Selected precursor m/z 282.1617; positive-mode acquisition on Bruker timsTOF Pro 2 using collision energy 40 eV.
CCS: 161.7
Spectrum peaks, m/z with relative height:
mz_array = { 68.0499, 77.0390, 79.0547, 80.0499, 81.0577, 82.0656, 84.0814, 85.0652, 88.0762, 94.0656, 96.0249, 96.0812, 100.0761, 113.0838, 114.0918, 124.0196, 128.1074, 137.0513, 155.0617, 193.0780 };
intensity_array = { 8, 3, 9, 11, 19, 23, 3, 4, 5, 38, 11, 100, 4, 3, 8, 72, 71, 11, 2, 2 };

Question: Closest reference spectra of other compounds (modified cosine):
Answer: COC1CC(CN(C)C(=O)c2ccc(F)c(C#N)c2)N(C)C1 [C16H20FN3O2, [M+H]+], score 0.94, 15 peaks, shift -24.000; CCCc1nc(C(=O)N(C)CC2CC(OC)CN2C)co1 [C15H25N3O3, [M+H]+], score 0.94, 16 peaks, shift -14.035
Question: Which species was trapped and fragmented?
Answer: [M+H]+
Question: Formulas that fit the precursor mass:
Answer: C14H20FN3O2 (+1.7 ppm), C12H25FNO3P (-4.2 ppm), C7H17F2N9O (+7.2 ppm); 12 CHNOPSFCl formulas within 10 ppm
Question: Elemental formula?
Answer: C14H20FN3O2
Question: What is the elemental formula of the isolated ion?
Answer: C14H21FN3O2+
Question: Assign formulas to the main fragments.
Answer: 128.1074 C7H14NO+; 124.0196 C6H3FNO+; 96.0812 C6H10N+
Question: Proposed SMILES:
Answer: COC1CC(CN(C)C(=O)c2ccncc2F)N(C)C1
Question: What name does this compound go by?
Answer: 3-fluoro-N-{[(2S,4S)-4-methoxy-1-methylpyrrolidin-2-yl]methyl}-N-methylpyridine-4-carboxamide
